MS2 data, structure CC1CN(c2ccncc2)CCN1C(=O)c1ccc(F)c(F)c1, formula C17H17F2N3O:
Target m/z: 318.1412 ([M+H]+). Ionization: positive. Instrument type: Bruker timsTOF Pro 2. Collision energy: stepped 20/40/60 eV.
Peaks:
**large (above 30% of base peak)** 318.142, 141.015
**medium (5-30%)** 224.089, 113.020, 135.092, 93.058, 107.061, 184.057
**small (below 5%)** 84.081, 121.076, 94.059, 79.042, 119.061, 95.061
CCS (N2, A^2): 175.9
